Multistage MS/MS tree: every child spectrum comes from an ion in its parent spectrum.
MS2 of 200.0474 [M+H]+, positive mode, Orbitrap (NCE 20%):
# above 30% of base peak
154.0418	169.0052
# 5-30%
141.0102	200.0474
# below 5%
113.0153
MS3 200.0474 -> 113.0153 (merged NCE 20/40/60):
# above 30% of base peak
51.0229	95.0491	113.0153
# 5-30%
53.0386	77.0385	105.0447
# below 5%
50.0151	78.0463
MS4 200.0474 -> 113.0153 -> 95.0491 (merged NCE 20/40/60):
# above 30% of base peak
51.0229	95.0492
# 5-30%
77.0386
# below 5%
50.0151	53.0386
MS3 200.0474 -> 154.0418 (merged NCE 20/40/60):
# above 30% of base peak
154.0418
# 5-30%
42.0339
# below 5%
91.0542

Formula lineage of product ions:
C9H11ClNO2+ -(C3H5NO2)-> C6H6Cl+
C9H11ClNO2+ -(CH2O2)-> C8H9ClN+
Formula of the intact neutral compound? C9H10ClNO2
Can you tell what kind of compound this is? Organic acids and derivatives / Carboxylic acids and derivatives
Inferred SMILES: CNC(C(=O)O)c1ccccc1Cl
